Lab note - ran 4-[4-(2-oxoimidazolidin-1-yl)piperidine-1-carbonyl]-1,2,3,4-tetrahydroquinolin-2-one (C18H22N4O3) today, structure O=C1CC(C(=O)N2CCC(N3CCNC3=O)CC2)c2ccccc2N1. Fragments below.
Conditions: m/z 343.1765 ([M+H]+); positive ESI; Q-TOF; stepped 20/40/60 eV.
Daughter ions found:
dominant (over 30%): m/z 146.061,343.177,170.129,128.050,84.081
intermediate (5 to 30%): m/z 152.119
minor (up to 5%): m/z 153.102,118.065,87.056,125.071,211.124,198.123
Collision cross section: 174.4
